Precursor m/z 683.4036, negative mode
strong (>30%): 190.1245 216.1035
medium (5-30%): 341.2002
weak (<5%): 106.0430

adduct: [2M-H]-
formula: C19H26N4O2
precursor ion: C38H51N8O4-
fragments: 341.2002 C19H25N4O2-; 216.1035 C13H14NO2-; 190.1245 C12H16NO-
smiles: Cc1nn(C)c(C)c1NC(=O)N1CCCCC1Cc1ccc(O)cc1
instrument: Bruker timsTOF Pro 2
collision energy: 60 eV
ccs: 261.4
